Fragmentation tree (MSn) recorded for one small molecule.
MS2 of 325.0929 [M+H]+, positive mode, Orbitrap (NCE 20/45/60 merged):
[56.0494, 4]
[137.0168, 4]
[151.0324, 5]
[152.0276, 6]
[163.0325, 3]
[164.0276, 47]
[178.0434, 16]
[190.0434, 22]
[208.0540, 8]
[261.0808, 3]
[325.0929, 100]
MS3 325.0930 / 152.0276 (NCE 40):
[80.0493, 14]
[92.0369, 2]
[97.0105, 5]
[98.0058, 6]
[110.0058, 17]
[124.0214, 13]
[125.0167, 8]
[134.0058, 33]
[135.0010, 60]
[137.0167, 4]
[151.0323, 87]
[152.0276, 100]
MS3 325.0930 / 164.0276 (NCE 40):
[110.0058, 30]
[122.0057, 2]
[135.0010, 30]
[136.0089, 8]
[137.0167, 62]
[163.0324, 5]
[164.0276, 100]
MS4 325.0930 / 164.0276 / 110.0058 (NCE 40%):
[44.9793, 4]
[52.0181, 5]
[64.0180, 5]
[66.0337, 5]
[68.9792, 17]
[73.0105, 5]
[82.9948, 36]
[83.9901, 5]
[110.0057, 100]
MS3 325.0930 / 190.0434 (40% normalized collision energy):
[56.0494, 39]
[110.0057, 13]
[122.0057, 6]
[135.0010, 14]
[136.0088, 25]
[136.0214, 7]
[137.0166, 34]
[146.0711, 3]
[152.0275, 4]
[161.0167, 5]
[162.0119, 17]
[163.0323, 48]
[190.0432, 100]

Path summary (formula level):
C14H15F2N4OS+, minus C8H9F2NO gives C6H6N3S+
C14H15F2N4OS+, minus C7H9F2NO gives C7H6N3S+, minus C2H2N2 gives C5H4NS+
C14H15F2N4OS+, minus C5H7F2NO gives C9H8N3S+
Q: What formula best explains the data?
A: C14H14F2N4OS
Q: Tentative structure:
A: O=C(NC1CN(c2ncnc3ccsc23)C1)C1CC(F)(F)C1
